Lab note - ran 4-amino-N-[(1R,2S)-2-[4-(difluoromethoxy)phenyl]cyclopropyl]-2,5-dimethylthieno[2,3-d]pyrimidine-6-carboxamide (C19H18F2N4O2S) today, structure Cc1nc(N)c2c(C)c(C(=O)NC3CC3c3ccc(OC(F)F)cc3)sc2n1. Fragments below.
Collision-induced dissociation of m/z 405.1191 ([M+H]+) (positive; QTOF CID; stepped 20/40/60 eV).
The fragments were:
110.0060 3
115.0545 5 C9H7+
133.0651 4 C9H9O+
135.0609 4 C9H8F+
137.0173 32
163.0329 4 C8H7N2S+
165.0124 6
178.0440 25
189.0125 3
205.0593 2
206.0390 67
208.0374 5
337.1112 4 C18H17N4OS+
365.1072 5 C19H17N4O2S+
385.1121 4 C19H18FN4O2S+
405.1195 100 C19H19F2N4O2S+
CCS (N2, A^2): 177.5
